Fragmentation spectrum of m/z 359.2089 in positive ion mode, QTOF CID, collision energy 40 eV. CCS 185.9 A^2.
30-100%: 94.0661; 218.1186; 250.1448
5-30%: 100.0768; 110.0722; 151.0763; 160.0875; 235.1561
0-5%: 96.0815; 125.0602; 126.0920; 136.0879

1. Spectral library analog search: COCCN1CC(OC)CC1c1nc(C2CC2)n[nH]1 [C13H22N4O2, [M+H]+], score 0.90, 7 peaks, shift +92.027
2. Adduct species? [M+H]+
3. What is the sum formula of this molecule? C19H26N4O3
4. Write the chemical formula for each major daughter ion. 250.1448 C14H20NO3+; 218.1186 C13H16NO2+; 94.0661 C6H8N+
5. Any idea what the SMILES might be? COc1cccc(OCCN2CC(OC)CC2c2nc(C3CC3)n[nH]2)c1
6. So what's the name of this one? 3-cyclopropyl-5-[(2S,4R)-4-methoxy-1-[2-(3-methoxyphenoxy)ethyl]pyrrolidin-2-yl]-1H-1,2,4-triazole
